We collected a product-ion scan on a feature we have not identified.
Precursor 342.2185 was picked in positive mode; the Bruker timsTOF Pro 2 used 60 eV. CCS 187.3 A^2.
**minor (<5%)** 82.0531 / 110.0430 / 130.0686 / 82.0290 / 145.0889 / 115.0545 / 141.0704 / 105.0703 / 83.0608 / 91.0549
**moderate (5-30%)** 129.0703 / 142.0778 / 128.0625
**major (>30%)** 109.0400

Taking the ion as [M+H]+, the neutral mass is 342.2185 - 1.0073 = 341.2112 Da.
29 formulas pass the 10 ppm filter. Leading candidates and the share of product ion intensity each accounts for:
C17H28FN3O3 -0.7 ppm, 83%
C20H27N3O2 +2.6 ppm, 95%
C13H24FN9O +7.1 ppm, 93%
C17H31N3O2S -7.3 ppm, 77%
C20H27N3O2 was retained as the molecular formula: +2.6 ppm, RDBE 9, best fragment agreement.
Fragment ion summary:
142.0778 C11H10+, loss of C9H18N3O2
129.0703 C10H9+, loss of C10H19N3O2
128.0625 C10H8+, loss of C10H20N3O2
109.0400 C5H5N2O+, loss of C15H23NO
82.0531 C4H6N2+, loss of C16H22NO2
Fragmentation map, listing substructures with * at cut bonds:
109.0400 *C(=O)c1cn(*)nc1C
82.0531 *c1cn(*)nc1C
The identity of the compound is CCC1(CNC(=O)c2cn(C(C)C)nc2C)OCCc2ccccc21, formula C20H27N3O2.
Similar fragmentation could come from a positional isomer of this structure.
